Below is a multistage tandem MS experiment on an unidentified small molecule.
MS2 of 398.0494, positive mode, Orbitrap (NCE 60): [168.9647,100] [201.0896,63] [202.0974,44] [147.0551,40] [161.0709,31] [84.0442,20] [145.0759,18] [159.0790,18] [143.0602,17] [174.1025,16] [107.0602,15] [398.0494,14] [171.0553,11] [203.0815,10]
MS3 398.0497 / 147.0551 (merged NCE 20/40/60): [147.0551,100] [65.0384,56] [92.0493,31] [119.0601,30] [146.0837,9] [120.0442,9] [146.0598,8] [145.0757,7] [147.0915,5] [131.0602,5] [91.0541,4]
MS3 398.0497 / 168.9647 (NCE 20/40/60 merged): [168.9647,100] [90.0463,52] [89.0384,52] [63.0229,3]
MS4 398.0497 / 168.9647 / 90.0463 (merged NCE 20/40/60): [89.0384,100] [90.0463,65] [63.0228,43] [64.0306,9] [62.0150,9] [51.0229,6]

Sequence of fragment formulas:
C19H17BrN3O2+, minus C12H11N3O2 gives C7H6Br+, minus Br gives C7H6+
adduct: [M+H]+
formula: C19H16BrN3O2
smiles: Cn1nc(-c2ccc(NC(=O)Cc3ccc(Br)cc3)cc2)ccc1=O
